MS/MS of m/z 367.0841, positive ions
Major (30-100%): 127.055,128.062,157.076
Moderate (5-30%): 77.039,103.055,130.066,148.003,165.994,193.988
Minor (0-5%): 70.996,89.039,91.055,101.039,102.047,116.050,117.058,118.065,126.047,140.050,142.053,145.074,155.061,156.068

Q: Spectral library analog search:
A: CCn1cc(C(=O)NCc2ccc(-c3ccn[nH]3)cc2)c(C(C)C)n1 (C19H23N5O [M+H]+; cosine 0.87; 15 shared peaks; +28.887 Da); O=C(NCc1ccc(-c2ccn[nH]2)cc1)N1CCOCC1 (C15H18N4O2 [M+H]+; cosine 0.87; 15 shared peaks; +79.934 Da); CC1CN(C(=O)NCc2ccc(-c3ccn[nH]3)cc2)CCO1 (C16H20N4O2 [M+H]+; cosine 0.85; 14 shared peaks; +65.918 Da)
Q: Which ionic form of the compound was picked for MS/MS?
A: [M+H]+
Q: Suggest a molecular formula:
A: C16H13F3N4OS
Q: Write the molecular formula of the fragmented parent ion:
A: C16H14F3N4OS+
Q: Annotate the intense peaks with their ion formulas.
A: 193.988 C6H3F3NOS+, 165.994 C5H3F3NS+, 157.076 C10H9N2+, 148.003 C5H4F2NS+, 140.050 C10H6N+
Q: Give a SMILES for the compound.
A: Cc1nc(C(F)(F)F)sc1C(=O)NCc1ccc(-c2ccn[nH]2)cc1
Q: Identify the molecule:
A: 4-methyl-N-{[4-(1H-pyrazol-5-yl)phenyl]methyl}-2-(trifluoromethyl)-1,3-thiazole-5-carboxamide
Q: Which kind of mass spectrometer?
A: Bruker timsTOF Pro 2
Q: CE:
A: 60 eV
Q: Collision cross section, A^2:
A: 197.4
